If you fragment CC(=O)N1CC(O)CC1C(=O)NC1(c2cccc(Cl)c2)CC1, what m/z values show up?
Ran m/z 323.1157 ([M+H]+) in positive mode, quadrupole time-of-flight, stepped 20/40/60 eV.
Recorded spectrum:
# Intense (30-100%)
86.060; 128.071; 156.066
# Moderate (5-30%)
68.050
# Faint (0-5%)
115.054; 116.062
Collision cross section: 172.2
